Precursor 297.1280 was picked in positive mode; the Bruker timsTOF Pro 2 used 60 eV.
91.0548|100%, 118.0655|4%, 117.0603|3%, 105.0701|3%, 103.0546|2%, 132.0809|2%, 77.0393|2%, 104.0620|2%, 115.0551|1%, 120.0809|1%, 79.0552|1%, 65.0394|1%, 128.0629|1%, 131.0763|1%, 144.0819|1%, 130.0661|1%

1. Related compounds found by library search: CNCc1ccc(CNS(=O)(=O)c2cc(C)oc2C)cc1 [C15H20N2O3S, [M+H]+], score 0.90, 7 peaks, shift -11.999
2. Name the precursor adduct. [M+H]+
3. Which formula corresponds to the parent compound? C14H20N2O3S
4. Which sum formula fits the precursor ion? C14H21N2O3S+
5. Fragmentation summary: 118.0655 C8H8N+; 91.0548 C7H7+
6. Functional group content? lactam; sulfonamide; benzene ring
7. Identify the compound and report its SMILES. CCS(=O)(=O)NCc1ccc(CN2CCCC2=O)cc1
